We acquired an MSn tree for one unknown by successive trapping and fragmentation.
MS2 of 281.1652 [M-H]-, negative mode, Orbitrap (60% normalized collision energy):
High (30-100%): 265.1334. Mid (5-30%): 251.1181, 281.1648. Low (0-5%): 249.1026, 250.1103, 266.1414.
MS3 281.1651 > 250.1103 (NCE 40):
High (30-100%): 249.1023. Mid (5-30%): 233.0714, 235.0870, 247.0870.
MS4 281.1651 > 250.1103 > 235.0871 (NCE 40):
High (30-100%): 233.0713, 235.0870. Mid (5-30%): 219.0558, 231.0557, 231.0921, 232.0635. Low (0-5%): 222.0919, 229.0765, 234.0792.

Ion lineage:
C18H21N2O- -(C2H7)-> C16H14N2O- -(CH3)-> C15H11N2O-
Formula	C18H22N2O
Class	Phenylpropanes
Name	Malonoben
Smiles	CC(C)(C)c1cc(C=C(C#N)C#N)cc(C(C)(C)C)c1O
